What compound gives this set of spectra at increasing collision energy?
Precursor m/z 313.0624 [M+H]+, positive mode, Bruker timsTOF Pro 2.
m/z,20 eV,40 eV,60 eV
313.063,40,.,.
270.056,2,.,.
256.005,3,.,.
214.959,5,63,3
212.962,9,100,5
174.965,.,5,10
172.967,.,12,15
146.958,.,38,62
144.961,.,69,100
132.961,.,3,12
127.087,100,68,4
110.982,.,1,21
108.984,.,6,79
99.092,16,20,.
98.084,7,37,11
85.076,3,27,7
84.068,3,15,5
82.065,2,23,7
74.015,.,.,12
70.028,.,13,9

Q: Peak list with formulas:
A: 212.962 C8H3Cl2N2O+, 144.961 C6H3Cl2+, 108.984 C6H2Cl+, 99.092 C5H11N2+, 98.084 C5H10N2+, 85.076 C4H9N2+, 84.068 C4H8N2+, 82.065 C5H8N+
Q: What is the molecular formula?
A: C13H14Cl2N4O
Q: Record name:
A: 1-[3-(3,5-dichlorophenyl)-1,2,4-oxadiazol-5-yl]-4-methylpiperazine
Q: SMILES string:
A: CN1CCN(c2nc(-c3cc(Cl)cc(Cl)c3)no2)CC1
